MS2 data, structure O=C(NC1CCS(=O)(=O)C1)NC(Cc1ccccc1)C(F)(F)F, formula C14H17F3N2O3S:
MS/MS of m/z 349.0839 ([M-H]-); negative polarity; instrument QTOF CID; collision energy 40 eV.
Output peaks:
75.9995|34
91.0560|19
117.0014|68
128.0507|61
147.0481|27
168.0603|14
168.0644|100
168.0694|43
